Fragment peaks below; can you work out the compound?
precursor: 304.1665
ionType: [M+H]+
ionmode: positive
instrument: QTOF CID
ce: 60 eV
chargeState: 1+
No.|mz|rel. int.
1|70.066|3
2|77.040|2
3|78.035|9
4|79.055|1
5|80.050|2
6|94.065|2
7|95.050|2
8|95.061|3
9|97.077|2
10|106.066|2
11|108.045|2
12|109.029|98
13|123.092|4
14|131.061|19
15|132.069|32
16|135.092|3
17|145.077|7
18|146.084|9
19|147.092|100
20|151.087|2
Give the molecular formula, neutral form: C16H21N3O3
SMILES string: COC1CC(c2nc(C)c(C)[nH]2)N(C(=O)c2ccc(C)o2)C1
